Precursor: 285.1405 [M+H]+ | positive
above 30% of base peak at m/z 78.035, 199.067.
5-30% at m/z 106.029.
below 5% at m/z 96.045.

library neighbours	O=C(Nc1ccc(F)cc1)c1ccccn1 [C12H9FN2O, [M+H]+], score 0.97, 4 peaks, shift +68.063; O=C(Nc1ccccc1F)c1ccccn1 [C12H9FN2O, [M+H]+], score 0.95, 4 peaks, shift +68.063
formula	C17H17FN2O
smiles	c1ccc(F)c(N(C(=O)c2ccccn2)C2CCCC2)c1
name	N-cyclopentyl-N-(2-fluorophenyl)pyridine-2-carboxamide
instrument	Bruker timsTOF Pro 2
collision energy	40 eV
ccs	163.2
